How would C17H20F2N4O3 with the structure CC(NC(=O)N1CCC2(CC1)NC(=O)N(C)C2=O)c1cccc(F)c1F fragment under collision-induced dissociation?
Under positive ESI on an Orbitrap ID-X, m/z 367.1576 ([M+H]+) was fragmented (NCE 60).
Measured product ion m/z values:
mz,intensity,formula
42.034,18,C2H4N+
55.054,14,C4H7+
56.013,54,C2H2NO+
70.065,18,C4H8N+
82.065,33,C5H8N+
91.054,15,C7H7+
97.040,18,C4H5N2O+
109.076,22,C6H9N2+
110.060,100,C6H8NO+
112.076,55,C6H10NO+
121.045,21,C8H6F+
125.071,70,C6H9N2O+
129.045,11,
139.050,44,C6H7N2O2+
141.051,70,C8H7F2+
153.066,81,C7H9N2O2+
167.081,9,C8H11N2O2+
182.056,29,C7H8N3O3+
184.108,66,C8H14N3O2+
